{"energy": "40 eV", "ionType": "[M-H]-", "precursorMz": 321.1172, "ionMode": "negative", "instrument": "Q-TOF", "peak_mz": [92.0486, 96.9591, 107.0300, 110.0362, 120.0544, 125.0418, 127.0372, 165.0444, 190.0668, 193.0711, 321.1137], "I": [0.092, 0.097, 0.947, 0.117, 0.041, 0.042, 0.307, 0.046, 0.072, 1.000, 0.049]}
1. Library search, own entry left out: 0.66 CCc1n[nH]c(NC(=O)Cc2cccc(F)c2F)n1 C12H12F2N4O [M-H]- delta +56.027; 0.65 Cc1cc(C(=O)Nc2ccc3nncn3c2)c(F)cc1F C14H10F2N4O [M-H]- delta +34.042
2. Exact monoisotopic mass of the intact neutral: 322.1241
3. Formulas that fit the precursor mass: C15H16F2N4O2 (+1.1 ppm), C14H20F2O6 (+5.2 ppm), C10H22F3N2O4P (-7.6 ppm), C9H21ClF2N4O4 (+7.9 ppm); 52 CHNOPSFCl formulas within 10 ppm
4. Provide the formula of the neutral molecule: C15H16F2N4O2
5. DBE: 9
6. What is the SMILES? Cc1n[nH]c(C2OCCC2NC(=O)c2cc(C)c(F)cc2F)n1
